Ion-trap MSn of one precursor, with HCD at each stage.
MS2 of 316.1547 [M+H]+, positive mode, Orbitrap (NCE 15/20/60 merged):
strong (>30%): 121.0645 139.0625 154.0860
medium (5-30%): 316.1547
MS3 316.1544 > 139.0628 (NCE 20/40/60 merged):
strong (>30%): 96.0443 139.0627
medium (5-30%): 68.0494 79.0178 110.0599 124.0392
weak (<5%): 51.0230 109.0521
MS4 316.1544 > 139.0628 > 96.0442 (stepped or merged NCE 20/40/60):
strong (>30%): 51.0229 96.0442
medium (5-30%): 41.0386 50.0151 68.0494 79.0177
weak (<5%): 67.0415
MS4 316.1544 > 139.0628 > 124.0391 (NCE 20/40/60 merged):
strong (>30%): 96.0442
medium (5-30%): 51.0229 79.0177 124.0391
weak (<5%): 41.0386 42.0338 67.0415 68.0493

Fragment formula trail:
C18H22NO4+ -(C11H13O2)-> C7H9NO2+ -(C2H3O)-> C5H6NO+
C18H22NO4+ -(C11H13O2)-> C7H9NO2+ -(CH3)-> C6H6NO2+
1. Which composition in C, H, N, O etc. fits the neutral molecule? C18H21NO4
2. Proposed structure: COc1ccc(CCC(=O)Nc2cc(OC)ccc2OC)cc1
3. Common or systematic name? N-(2,5-dimethoxyphenyl)-3-(4-methoxyphenyl)propanamide
